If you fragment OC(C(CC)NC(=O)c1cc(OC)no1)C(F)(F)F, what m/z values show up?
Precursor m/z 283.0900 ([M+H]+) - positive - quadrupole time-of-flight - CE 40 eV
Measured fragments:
{"peak_list": [[126.019,1000,"C5H4NO3+"],[103.036,144,"C5H5F2+"],[143.046,118],[83.001,79],[77.021,71],[83.030,69,"C2H5F2O+"],[98.023,43,"C4H4NO2+"],[70.030,41,"C3H4NO+"],[100.040,40,"C4H6NO2+"],[85.017,27,"C3H3NO2+"],[68.998,23]]}
Collision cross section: 155.9
